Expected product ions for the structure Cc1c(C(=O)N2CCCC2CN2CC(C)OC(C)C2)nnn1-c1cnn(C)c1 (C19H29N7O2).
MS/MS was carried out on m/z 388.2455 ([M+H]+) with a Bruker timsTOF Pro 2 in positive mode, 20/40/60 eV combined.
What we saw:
84.0818=11 / 134.0715=9 / 162.0670=58 / 216.1141=21 / 245.1404=23 / 273.1464=31 / 388.2462=100
